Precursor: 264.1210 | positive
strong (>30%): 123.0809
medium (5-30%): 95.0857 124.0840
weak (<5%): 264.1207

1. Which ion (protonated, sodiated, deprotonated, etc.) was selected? [M+H-CH3OH]+
2. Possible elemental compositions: C13H20F3NO3 (+1.4 ppm), C19H21NS (+1.6 ppm), C11H17N7O3 (+2.2 ppm), C11H17F4N5 (-7.0 ppm), C11H20ClF2N5 (+8.2 ppm); 22 CHNOPSFCl formulas within 10 ppm
3. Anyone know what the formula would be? C13H20F3NO3
4. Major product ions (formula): 123.0809 C8H11O+; 95.0857 C7H11+
5. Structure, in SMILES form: O=C(CCC(F)(F)F)NC1CCCCCC1C(=O)OC
6. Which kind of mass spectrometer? Bruker timsTOF Pro 2
7. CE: 20 eV
8. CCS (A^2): 151.8
